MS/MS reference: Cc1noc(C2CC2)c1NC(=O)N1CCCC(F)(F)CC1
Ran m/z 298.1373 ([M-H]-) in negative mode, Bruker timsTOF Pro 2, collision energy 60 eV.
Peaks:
Medium (5–30 %): 66.0356 109.0407 122.0249 149.0359 184.0899. Large (> 30 %): 121.0399 122.0480 135.0563.
Ion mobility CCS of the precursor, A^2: 167.8
